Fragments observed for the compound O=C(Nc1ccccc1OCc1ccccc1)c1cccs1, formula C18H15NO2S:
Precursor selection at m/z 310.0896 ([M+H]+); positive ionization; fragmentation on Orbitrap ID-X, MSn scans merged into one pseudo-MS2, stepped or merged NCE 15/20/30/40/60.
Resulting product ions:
65.0384 19
82.9949 15
91.0539 64
110.9897 100
232.0425 2
310.0896 17
